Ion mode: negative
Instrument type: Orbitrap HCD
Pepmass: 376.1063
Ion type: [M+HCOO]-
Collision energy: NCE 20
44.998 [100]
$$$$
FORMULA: C15H14FN5O3
PRECURSOR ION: C16H15FN5O5-
RDBE: 11
GROUPS: imide; alcohol; urea; benzene ring; pyrrolidine; aryl fluoride
SMILES: Cc1c(N2C(=O)C3CC(O)CN3C2=O)nnn1-c1ccc(F)cc1
